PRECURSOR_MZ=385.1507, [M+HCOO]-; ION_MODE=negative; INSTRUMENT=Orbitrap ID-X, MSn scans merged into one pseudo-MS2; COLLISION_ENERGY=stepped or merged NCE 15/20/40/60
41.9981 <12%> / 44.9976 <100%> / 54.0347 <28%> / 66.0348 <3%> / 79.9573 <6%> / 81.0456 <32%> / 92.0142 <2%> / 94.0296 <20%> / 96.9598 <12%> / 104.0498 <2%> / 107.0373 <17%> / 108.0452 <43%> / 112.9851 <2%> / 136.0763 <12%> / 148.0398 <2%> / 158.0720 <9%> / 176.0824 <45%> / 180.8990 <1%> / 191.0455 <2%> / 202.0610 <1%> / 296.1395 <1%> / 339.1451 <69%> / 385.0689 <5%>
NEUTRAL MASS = 340.1535
CANDIDATE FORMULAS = C13H21ClN8O (-0.6 ppm), C13H20F4N4O2 (+0.8 ppm), C18H20N4O3 (-3.1 ppm), C8H21ClF4N8 (+3.3 ppm), C16H19F3N4O (+4.1 ppm); 26 CHNOPSFCl formulas within 5 ppm
FORMULA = C18H20N4O3
PRECURSOR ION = C19H21N4O5-
FRAGMENTS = 339.1451 C18H19N4O3-, 176.0824 C9H10N3O-, 158.0720 C9H8N3-, 136.0763 C8H10NO-, 108.0452 C6H6NO-, 94.0296 C5H4NO-, 81.0456 C4H5N2-, 41.9981 CNO-
NEUTRAL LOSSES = CH2O2 (formic acid from the adduct) to 339.1451
SMILES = O(CC)c1ccccc1NC(=O)NCc1ccc(-c2ccnn2C)o1
